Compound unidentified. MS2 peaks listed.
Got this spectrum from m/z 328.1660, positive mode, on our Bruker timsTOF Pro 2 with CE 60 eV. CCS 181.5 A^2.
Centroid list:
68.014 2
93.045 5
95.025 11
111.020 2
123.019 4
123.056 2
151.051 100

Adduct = [M+H]+
Formula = C18H21N3O3
Groups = amide, methoxy, benzene ring, pyrrolidine, pyrazole
Smiles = COc1ccc(C2CCN(C(=O)c3cc4n(n3)CCCO4)C2)cc1
